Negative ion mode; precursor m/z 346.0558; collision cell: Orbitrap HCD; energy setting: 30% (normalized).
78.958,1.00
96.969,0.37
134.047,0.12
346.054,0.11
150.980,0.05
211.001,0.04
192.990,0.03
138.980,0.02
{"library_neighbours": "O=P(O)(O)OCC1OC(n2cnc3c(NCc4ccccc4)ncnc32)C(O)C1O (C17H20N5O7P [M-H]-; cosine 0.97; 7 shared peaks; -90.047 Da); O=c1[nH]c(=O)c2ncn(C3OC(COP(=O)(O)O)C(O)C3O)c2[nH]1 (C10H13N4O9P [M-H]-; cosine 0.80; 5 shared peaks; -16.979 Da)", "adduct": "[M-H]-", "neutral_mass": "347.0631", "candidate_formulas": "C10H14N5O7P (0.0 ppm), C7H10ClF4N9O (-0.6 ppm), C9H18FN3O6S2 (+2.8 ppm); 50 CHNOPSFCl formulas within 5 ppm", "formula": "C10H14N5O7P", "fragments": "134.047 C5H4N5-; 96.969 H2O4P-; 78.958 O3P-", "np_class": "Carbohydrates / Nucleosides / Purine nucleos(t)ides", "name": "5'-adenylic acid", "smiles": "n1cnc2c(ncn2C2OC(COP(=O)(O)O)C(O)C2O)c1N", "reported_from": "Homo sapiens, Caenorhabditis elegans, Phaseolus vulgaris, among others"}
